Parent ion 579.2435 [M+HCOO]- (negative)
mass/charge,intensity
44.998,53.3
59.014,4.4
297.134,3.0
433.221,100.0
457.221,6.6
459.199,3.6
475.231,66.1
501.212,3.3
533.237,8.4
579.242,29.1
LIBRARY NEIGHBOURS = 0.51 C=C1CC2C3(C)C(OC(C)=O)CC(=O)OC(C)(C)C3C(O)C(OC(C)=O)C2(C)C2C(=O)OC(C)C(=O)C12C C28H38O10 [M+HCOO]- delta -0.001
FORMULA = C28H38O10
DIAGNOSTIC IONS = 59.014 = acetate or sugar cross-ring ion
CLASS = Steroids and steroid derivatives / Steroid lactones
SMILES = C=C1CC2C3(C)C(O)CC(=O)C(C)(C)C3C(O)C(OC(C)=O)C2(C)C2C(=O)OC(C)(C(=O)OC)C(=O)C12C
INSTRUMENT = Orbitrap ID-X
COLLISION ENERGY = NCE 15%
